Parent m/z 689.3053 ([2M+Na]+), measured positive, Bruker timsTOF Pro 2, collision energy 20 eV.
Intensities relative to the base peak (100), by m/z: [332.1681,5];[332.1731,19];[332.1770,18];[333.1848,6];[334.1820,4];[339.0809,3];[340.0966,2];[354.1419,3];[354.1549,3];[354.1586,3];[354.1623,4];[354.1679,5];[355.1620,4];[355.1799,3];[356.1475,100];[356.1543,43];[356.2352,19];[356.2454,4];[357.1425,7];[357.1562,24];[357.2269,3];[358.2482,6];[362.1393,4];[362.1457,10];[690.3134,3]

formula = C19H19N5O
precursor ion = C38H38N10NaO2+
fragments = 356.1475 C19H19N5NaO+
